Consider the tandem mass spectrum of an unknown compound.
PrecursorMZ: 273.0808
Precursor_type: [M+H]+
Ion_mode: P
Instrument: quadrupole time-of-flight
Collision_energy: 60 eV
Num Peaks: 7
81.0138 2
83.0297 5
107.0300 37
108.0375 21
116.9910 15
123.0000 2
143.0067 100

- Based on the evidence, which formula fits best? C12H14ClFN2O2
- Identify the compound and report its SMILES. NC(=O)C1COCCN1Cc1ccc(Cl)c(F)c1
